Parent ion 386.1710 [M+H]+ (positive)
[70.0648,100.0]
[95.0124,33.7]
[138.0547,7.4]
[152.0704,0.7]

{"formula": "C20H23N3O5", "fragments": "138.0547 C7H8NO2+, 95.0124 C5H3O2+, 70.0648 C4H8N+", "diagnostic_ions": "70.0648 = pyrrolinium (proline/pyrrolidine immonium)", "smiles": "COc1ccc(NC(=O)C2CCCN2C(=O)C(C)NC(=O)c2ccco2)cc1", "instrument": "Orbitrap ID-X", "collision_energy": "NCE 60"}
